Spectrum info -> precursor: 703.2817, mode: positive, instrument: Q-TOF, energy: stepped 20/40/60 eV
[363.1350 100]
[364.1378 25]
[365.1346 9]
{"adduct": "[2M+Na]+", "formula": "C16H24N2O4S", "precursor_ion": "C32H48N4NaO8S2+", "rdbe": "6"}
